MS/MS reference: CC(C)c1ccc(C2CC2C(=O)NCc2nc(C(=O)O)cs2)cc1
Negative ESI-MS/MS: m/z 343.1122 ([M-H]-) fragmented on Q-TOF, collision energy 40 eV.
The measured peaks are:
ProductMz	Abund %	ion
258.097	3
226.125	5
215.090	3
184.113	4	C13H14N-
113.017	100	C4H5N2S-
111.002	10	C4H3N2S-
97.994	3
70.984	4
